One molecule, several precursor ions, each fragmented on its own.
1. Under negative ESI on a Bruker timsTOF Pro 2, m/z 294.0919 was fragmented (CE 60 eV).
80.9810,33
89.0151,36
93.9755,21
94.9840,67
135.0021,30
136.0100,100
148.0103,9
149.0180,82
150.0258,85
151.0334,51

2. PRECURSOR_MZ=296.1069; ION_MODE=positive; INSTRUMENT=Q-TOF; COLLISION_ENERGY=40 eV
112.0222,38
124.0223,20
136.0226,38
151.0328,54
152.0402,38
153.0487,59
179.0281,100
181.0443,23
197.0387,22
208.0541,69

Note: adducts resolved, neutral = 295.0992 from 294.0919 as [M-H]-; 295.0996 from 296.1069 as [M+H]+.
1. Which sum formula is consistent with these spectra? C13H17N3O3S
2. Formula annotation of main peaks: from the [M-H]- precursor, 151.0334 C7H7N2S-; 150.0258 C7H6N2S-; 149.0180 C7H5N2S-; 136.0100 C6H4N2S-; 135.0021 C6H3N2S-
3. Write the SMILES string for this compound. Cc1nn(C)c2sc(C(=O)N(CC(=O)O)C(C)C)cc12
4. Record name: 2-(1-{1,3-dimethyl-1H-thieno[2,3-c]pyrazol-5-yl}-N-(propan-2-yl)formamido)acetic acid
